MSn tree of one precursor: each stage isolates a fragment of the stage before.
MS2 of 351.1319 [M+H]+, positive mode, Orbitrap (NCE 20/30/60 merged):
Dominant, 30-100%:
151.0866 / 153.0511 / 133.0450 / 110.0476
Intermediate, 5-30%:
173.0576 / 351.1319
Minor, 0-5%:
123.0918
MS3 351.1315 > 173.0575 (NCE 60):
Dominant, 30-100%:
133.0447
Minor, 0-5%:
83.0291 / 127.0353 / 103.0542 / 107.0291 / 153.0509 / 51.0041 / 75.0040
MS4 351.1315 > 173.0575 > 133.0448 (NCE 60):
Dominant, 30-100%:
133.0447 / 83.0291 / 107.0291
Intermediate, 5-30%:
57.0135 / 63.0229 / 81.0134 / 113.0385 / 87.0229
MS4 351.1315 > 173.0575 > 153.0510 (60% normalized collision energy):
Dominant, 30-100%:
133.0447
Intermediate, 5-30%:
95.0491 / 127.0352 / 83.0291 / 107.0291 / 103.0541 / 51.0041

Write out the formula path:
C18H18F3N2O2+ -(C9H10N2O2)-> C9H8F3+ -(F2H2)-> C9H6F+
C18H18F3N2O2+ -(C9H10N2O2)-> C9H8F3+ -(FH)-> C9H7F2+
Q: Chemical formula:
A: C18H17F3N2O2
Q: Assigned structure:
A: CC1CN(C(=O)C(C)c2ccccc2C(F)(F)F)c2cccnc2O1
